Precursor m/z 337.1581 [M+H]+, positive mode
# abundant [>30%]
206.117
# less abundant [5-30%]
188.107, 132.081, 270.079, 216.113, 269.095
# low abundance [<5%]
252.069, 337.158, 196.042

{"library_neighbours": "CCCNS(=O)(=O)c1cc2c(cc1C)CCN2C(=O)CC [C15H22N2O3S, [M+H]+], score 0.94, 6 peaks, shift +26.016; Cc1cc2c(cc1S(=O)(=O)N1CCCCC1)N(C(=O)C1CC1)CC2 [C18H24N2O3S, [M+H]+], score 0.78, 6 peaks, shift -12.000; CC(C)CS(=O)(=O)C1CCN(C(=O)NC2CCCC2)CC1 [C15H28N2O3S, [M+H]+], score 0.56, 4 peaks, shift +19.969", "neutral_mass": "336.1508", "formula": "C17H24N2O3S", "groups": "amide; sulfonamide; benzene ring", "smiles": "CCC(=O)N1CCc2cc(C)c(S(=O)(=O)NC3CCCC3)cc21", "name": "N-CYCLOPENTYL-5-METHYL-1-PROPANOYL-2,3-DIHYDRO-1H-INDOLE-6-SULFONAMIDE", "instrument": "Orbitrap ID-X", "collision_energy": "NCE 30%"}
